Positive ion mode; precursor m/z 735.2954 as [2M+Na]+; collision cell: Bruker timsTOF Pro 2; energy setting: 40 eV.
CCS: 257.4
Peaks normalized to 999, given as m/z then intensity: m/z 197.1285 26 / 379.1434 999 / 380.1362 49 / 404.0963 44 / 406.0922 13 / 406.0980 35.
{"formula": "C20H21FN2O3", "fragments": "379.1434 C20H21FN2NaO3+", "groups": "amide, methoxy, benzene ring, pyrrolidine, aryl fluoride", "smiles": "c1cc(OC)c(F)cc1CNC(=O)C1CCCN1C(=O)c1ccccc1"}
